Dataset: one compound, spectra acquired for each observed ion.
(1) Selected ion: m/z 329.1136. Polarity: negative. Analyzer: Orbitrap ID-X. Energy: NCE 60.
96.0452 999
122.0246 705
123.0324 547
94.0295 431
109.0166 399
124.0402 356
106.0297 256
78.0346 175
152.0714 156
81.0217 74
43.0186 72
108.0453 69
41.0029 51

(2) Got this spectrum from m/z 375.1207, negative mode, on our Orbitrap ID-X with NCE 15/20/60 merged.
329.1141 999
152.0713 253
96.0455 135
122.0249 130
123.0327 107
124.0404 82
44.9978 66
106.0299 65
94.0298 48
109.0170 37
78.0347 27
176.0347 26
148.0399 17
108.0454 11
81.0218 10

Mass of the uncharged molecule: 330.1209 from 329.1136 as [M-H]-; 330.1225 from 375.1207 as [M+HCOO]-.
FORMULA: C17H18N2O5
FRAGMENTS: from the [M+HCOO]- precursor, 329.1141 C17H17N2O5-; 152.0713 C8H10NO2-; 123.0327 C6H5NO2-; 122.0249 C6H4NO2-; 96.0455 C5H6NO-
SMILES: CCOc1cn(C)c(C(=O)NCc2ccc3c(c2)OCO3)cc1=O
